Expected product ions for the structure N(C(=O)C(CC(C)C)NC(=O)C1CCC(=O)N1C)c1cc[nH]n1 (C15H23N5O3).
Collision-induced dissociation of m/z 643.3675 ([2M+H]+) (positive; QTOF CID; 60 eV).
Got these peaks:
84.0559 (rel. 999) [C3H6N3+] 85.0534 (rel. 50) 86.0969 (rel. 161) [C5H12N+] 98.0605 (rel. 703) [C5H8NO+] 211.1451 (rel. 116) [C11H19N2O2+]
